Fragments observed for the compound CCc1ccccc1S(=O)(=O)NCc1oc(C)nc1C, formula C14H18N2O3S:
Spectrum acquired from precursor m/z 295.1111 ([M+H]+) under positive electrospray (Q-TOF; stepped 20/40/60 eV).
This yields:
77.0390 , 4 = C6H5+
79.0546 , 4 = C6H7+
83.0607 , 36 = C4H7N2+
91.0546 , 6 = C7H7+
98.0605 , 14 = C5H8NO+
103.0547 , 4 = C8H7+
105.0703 , 14 = C8H9+
110.0604 , 26 = C6H8NO+
125.0716 , 7 = C6H9N2O+
135.0267 , 5
169.0323 , 4 = C8H9O2S+
295.1117 , 100 = C14H19N2O3S+
